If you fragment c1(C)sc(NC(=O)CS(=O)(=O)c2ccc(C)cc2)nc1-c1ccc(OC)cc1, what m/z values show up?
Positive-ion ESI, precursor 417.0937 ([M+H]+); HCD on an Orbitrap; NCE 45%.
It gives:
119.060 3
155.016 5
179.052 2
206.051 2
219.071 5
220.066 62
221.074 100
233.074 4
244.066 2
247.053 20
417.093 2
